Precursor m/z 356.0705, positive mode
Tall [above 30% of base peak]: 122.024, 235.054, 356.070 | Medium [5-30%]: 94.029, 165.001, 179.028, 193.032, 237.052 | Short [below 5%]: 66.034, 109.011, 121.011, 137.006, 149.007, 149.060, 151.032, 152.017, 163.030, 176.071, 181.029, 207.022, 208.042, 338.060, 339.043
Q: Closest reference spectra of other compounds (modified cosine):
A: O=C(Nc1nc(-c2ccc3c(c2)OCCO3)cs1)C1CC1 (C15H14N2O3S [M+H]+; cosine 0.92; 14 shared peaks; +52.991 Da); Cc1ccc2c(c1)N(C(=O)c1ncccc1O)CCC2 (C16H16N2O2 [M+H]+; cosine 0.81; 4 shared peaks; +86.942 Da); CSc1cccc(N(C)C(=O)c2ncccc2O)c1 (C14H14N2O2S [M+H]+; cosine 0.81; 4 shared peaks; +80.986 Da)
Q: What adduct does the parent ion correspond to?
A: [M+H]+
Q: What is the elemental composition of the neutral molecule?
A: C17H13N3O4S
Q: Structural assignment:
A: O=C(Nc1nc(-c2ccc3c(c2)OCCO3)cs1)c1ccc(=O)[nH]c1
Q: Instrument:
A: Bruker timsTOF Pro 2
Q: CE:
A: stepped 20/40/60 eV
Q: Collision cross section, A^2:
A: 185.5
